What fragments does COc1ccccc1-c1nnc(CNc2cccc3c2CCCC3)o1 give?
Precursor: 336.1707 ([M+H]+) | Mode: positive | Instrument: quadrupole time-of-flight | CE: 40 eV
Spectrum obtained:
peak_list = [(177.0666,539,"C9H9N2O2+"),(160.1127,999,"C11H14N+"),(145.0891,289,"C10H11N+"),(144.0817,44,"C10H10N+"),(135.0447,610),(132.0806,24,"C9H10N+"),(131.0729,21,"C9H9N+"),(130.0655,38,"C9H8N+"),(118.0656,82,"C8H8N+"),(107.0491,26,"C7H7O+")]
Ion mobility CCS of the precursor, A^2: 182.7
